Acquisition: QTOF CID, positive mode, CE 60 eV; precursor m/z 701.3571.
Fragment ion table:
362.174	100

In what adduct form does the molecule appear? [2M+Na]+. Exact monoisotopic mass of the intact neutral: 339.1834. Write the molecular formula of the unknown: C21H25NO3.
